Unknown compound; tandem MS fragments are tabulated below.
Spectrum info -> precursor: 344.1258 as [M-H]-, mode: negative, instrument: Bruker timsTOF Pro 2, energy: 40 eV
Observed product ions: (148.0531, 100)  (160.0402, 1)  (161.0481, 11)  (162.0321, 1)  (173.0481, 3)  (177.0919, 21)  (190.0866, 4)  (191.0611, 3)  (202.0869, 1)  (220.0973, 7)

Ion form [M-H]-; neutral M computed as 344.1258 + 1.0073 = 345.1331.
Q: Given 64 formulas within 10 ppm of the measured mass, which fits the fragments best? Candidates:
C10H19N9O3S -0.2 ppm, 100%
C8H21F2N9S2 +0.4 ppm, 100%
C17H19N3O5 +1.8 ppm, 100%
C15H24NO6P -3.0 ppm, 100%
Fragment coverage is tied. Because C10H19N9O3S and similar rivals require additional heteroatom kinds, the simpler C17H19N3O5 is chosen (+1.8 ppm; RDBE 10).
Key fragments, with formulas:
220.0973 C12H14NO3-, loss of C5H4N2O2
190.0866 C11H12NO2-, loss of C6H6N2O3
177.0919 C11H13O2-, loss of C6H5N3O3
161.0481 C9H7NO2-, loss of C8H11N2O3
148.0531 C7H6N3O-, loss of C10H12O4
Substructure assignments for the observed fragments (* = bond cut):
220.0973 *NC(=O)C1COc2ccc(OCC)cc2C1
177.0919 *C1COc2ccc(OCC)cc2C1
Pretty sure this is CCOc1ccc2c(c1)CC(C(=O)Nc1ccn(CC(=O)O)n1)CO2 - formula checks out as C17H19N3O5.
